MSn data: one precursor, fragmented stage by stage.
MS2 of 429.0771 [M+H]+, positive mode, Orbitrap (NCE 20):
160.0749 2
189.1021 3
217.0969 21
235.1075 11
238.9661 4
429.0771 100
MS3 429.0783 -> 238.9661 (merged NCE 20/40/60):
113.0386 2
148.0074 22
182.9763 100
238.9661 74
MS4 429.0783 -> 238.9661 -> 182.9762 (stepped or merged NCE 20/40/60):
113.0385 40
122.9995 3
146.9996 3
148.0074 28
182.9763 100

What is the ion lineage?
C22H19Cl2N2O3+ -(C11H14N2O)-> C11H5Cl2O2+ -(C2O2)-> C9H5Cl2+
Suggest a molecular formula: C22H18Cl2N2O3. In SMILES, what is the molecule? O=C(c1ccc(-c2c(Cl)cccc2Cl)o1)N1CC2CC(C1)c1cccc(=O)n1C2.
